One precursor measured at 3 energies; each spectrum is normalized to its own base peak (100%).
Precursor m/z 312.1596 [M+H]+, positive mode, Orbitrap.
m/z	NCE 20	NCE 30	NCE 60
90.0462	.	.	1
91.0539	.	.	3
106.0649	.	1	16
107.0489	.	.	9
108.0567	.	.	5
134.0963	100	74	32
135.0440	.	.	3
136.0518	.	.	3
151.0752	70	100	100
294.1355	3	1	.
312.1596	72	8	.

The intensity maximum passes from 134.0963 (C9H12N+) at low energy to 151.0752 (C9H11O2+) at high energy.
- Label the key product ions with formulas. 151.0752 C9H11O2+; 134.0963 C9H12N+; 106.0649 C7H8N+
- Formula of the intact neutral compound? C19H21NO3
- Give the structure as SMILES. COc1ccc(CC(=O)Nc2ccc3c(c2)CCC3)cc1OC
